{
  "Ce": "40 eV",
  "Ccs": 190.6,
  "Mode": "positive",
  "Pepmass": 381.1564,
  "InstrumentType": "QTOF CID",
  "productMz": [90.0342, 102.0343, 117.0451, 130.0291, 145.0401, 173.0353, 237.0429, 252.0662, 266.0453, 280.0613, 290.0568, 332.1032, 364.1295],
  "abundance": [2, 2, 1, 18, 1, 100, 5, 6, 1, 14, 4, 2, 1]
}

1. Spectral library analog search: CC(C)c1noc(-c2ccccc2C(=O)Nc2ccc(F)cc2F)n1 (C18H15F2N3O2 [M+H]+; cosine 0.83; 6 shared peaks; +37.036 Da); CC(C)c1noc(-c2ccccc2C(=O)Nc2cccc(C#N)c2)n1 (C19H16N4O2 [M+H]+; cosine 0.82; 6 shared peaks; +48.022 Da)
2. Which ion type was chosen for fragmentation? [M+H]+
3. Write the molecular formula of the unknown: C20H20N4O4
4. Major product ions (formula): 252.0662 C15H10NO3+, 173.0353 C9H5N2O2+, 130.0291 C8H4NO+
5. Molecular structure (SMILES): COc1ccc(C(N)=O)cc1NC(=O)c1ccccc1-c1nc(C(C)C)no1
